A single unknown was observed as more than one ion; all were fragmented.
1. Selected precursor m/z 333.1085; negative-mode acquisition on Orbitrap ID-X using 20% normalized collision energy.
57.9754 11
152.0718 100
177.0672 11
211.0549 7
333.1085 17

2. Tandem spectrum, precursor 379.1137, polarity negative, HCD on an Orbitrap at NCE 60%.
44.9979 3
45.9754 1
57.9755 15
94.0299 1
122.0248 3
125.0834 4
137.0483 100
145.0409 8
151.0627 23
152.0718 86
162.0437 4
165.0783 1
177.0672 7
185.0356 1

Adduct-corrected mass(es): 334.1158 from 333.1085 as [M-H]-; 334.1155 from 379.1137 as [M+HCOO]-.
Which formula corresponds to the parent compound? C17H19FN2O2S. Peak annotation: from the [M+HCOO]- precursor, 152.0718 C8H10NO2-; 137.0483 C7H7NO2-; 57.9755 CNS-. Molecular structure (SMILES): COc1cc(NC(=S)NCCc2ccc(F)cc2)cc(OC)c1.
